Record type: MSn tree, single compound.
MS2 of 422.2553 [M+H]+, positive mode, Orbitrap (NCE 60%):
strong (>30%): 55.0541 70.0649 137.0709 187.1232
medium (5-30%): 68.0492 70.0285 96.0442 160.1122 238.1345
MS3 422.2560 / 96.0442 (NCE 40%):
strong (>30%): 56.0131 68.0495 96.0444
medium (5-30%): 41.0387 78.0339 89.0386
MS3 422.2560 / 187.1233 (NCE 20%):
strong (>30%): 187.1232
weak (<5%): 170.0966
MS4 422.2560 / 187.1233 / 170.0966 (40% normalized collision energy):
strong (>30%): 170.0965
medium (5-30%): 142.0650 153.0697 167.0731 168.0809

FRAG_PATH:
C24H32N5O2+, minus C19H26N4O gives C5H6NO+
What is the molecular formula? C24H31N5O2. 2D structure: O=C(NCC1CC1)c1cc(N2CCC(O)C2)nc(N2CCCC(c3ccccc3)C2)n1.
